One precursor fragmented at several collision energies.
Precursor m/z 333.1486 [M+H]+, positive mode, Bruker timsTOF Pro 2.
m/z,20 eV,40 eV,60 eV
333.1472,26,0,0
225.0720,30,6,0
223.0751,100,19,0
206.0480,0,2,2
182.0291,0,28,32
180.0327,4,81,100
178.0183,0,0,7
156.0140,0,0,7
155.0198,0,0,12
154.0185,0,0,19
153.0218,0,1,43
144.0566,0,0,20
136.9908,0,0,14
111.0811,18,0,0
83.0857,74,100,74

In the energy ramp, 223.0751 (C10H12ClN4+) starts as the base peak and 180.0327 (C8H7ClN3+) ends as it.
1. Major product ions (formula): 223.0751 C10H12ClN4+, 180.0327 C8H7ClN3+, 154.0185 C6H5ClN3+, 153.0218 C7H6ClN2+, 136.9908 C6H2ClN2+, 111.0811 C7H11O+, 83.0857 C6H11+
2. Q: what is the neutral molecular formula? C17H21ClN4O
3. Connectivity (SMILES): C1CCCCC1C(=O)N1CCN(c2ncc(C#N)cc2Cl)CC1
